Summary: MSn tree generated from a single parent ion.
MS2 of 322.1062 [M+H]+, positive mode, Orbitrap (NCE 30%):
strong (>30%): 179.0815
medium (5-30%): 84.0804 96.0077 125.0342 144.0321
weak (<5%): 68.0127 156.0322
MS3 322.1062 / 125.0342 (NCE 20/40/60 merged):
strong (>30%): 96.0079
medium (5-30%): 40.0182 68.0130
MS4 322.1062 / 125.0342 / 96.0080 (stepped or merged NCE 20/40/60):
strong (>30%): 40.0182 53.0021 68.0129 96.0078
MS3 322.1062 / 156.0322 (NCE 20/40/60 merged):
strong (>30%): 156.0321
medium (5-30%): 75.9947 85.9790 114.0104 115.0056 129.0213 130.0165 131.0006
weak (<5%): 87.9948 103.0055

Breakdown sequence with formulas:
C14H17ClN5O2+, minus C9H12ClN3 gives C5H5N2O2+, minus CH3N gives C4H2NO2+
C14H17ClN5O2+, minus C8H10N2O2 gives C6H7ClN3+
- What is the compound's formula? C14H16ClN5O2
- Molecular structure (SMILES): CN(c1ncc(Cl)cn1)C1CCN(C(=O)c2ccno2)CC1
